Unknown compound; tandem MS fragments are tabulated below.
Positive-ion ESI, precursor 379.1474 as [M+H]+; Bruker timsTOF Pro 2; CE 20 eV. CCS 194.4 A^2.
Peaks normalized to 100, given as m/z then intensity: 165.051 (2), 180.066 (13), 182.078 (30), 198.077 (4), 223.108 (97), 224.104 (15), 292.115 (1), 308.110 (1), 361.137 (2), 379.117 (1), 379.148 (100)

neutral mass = 378.1391
precursor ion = C19H21F2N2O4+
fragments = 182.078 C10H10F2N+; 180.066 C9H10NO3+
formula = C19H20F2N2O4
rdbe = 10
groups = amide; benzene ring; morpholine; aryl fluoride
smiles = O=C(c1coc(C2CCOCC2)n1)N1CCOC(c2ccc(F)c(F)c2)C1
